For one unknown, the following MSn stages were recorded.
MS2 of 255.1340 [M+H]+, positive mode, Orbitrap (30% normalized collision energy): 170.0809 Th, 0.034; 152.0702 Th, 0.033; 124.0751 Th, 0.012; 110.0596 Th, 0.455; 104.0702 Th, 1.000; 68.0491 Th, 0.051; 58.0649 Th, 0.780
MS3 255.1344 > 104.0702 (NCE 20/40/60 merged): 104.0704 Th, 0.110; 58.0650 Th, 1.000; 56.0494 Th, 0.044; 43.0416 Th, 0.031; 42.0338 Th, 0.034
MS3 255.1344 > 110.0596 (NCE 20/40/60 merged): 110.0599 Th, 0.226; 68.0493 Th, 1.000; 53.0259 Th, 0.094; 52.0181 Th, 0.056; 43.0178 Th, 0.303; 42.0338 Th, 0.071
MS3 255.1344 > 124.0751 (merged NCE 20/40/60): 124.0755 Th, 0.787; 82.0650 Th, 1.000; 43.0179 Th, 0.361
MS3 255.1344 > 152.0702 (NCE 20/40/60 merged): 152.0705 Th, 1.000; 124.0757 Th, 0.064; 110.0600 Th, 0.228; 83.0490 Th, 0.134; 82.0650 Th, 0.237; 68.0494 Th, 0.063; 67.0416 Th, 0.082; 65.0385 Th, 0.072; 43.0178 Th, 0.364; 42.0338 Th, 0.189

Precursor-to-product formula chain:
C12H19N2O4+ -(C8H9NO2)-> C4H10NO2+
C12H19N2O4+ -(C6H11NO3)-> C6H8NO+
C12H19N2O4+ -(C5H9NO3)-> C7H10NO+
C12H19N2O4+ -(C4H9NO2)-> C8H10NO2+
Molecular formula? C12H18N2O4
Propose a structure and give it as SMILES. Cc1noc(C)c1CCC(=O)N(C)C(C)C(=O)O
